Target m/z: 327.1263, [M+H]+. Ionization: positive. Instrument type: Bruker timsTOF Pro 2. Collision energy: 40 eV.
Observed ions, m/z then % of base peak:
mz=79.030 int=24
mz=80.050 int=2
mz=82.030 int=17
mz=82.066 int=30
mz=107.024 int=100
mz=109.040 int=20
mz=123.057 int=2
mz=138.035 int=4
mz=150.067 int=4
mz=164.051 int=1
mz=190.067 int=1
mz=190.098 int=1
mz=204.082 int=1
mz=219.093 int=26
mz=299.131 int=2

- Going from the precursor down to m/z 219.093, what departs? C5H4N2O
- Give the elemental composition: C17H15FN4O2
- What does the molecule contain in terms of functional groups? amide; benzene ring; piperidine; pyrimidine; aryl fluoride
- What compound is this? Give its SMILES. O=C(c1cncnc1)N1CCC(c2noc3cc(F)ccc23)CC1
